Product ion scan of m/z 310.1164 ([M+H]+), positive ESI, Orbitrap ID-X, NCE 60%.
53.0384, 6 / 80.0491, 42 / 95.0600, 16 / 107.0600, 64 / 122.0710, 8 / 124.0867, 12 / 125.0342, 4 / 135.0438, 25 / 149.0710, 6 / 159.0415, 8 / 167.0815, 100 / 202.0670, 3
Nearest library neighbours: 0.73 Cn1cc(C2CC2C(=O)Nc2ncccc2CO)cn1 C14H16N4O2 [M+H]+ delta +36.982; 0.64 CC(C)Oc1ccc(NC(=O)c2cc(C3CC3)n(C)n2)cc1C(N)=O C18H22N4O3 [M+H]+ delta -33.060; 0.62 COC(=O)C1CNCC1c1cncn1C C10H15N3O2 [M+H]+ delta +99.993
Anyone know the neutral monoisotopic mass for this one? 309.1089
Molecular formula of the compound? C15H14F3N3O
Q: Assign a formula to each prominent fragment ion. 107.0600 C6H7N2+, 95.0600 C5H7N2+, 80.0491 C5H6N+
Top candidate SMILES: O=C(Cc1cccc(C(F)(F)F)c1)N1CCc2nc[nH]c2C1
Which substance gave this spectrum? 1-{1H,4H,5H,6H,7H-IMIDAZO[4,5-C]PYRIDIN-5-YL}-2-[3-(TRIFLUOROMETHYL)PHENYL]ETHAN-1-ONE
